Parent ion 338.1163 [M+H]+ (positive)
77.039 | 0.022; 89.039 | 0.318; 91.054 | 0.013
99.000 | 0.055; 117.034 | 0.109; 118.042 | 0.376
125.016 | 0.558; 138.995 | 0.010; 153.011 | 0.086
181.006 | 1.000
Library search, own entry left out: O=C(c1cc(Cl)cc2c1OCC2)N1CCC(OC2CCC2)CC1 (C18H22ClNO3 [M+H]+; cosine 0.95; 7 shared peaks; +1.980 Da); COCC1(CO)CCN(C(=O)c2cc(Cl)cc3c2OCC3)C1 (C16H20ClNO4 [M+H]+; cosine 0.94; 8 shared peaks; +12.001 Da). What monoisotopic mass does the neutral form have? 337.1081. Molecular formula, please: C17H20ClNO4. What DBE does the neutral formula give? 8. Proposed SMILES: O=C(NC1CC(O)C12CCOCC2)c1cc(Cl)cc2c1OCC2. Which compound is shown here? 5-chloro-N-[(1R,3R)-3-hydroxy-7-oxaspiro[3.5]nonan-1-yl]-2,3-dihydro-1-benzofuran-7-carboxamide. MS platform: Bruker timsTOF Pro 2. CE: 60 eV. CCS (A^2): 177.0.
